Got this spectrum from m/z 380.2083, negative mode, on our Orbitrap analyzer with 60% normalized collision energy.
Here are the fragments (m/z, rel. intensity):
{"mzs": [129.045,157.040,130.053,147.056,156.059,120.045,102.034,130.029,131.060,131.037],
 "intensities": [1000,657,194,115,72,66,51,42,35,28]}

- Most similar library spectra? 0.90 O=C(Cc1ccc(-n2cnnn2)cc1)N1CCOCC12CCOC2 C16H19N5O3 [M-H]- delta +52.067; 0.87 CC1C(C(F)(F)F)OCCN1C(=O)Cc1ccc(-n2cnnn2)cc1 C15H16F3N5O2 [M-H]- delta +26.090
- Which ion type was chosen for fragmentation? [M-H]-
- Anyone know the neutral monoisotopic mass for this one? 381.2165
- Elemental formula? C21H27N5O2
- Molecular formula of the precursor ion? C21H26N5O2-
- Label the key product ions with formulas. 130.029 C8H4NO-, 120.045 C7H6NO-, 102.034 C7H4N-
- What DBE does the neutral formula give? 11
- Annotated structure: CC1(C)CN(C(=O)Cc2ccc(-n3cnnn3)cc2)CC2(CC3CCC2C3)O1
